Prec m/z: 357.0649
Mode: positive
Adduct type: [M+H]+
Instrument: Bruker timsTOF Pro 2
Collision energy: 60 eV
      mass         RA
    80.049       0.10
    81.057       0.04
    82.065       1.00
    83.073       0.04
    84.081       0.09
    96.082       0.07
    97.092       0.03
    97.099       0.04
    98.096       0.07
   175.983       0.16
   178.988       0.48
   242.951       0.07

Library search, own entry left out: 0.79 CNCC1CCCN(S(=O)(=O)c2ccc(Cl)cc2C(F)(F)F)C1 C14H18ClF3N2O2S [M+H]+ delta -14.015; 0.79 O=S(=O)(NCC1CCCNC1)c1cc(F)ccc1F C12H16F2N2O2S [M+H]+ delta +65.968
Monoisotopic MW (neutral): 356.0573
Possible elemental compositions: C13H16ClF3N2O2S (+0.9 ppm), C13H10F2N4O6 (+2.2 ppm), C16H9FN4O5 (+5.4 ppm); 143 CHNOPSFCl formulas within 10 ppm
Formula: C13H16ClF3N2O2S
Give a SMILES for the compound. O=S(=O)(NCC1CCCNC1)c1c(Cl)cccc1C(F)(F)F
